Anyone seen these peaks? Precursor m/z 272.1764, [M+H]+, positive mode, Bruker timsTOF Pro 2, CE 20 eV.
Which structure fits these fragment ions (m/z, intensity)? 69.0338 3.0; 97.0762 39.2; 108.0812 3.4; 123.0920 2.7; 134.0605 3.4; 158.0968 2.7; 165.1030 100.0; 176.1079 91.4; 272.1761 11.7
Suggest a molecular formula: C16H21N3O
Deduce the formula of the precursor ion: C16H22N3O+
Which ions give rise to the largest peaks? 176.1079 C11H14NO+; 165.1030 C9H13N2O+; 97.0762 C5H9N2+
Give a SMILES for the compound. Cc1ccc(NC(=O)CC(C)n2nc(C)cc2C)cc1
